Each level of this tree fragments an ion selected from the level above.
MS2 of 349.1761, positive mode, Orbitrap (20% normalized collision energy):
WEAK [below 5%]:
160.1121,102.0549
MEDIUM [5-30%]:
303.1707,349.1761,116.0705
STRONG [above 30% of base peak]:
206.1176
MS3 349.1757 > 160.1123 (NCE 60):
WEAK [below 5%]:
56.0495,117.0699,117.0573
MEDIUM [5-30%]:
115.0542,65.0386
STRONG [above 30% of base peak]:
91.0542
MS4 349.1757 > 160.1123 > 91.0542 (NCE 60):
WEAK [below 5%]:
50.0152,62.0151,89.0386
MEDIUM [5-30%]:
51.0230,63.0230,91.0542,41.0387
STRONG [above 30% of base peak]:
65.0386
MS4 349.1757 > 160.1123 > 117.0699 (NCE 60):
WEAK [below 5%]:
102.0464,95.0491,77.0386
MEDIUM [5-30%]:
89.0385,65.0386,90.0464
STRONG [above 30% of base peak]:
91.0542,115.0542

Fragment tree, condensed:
C18H25N2O5+ -(C7H11NO5)-> C11H14N+ -(C4H7N)-> C7H7+
C18H25N2O5+ -(C7H11NO5)-> C11H14N+ -(C2H5N)-> C9H9+
Q: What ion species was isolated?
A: [M+H]+
Q: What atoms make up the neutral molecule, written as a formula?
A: C18H24N2O5
Q: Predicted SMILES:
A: CC(NC(CCc1ccccc1)C(=O)O)C(=O)N1CCCC1C(=O)O
Q: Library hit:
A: Enalaprilat
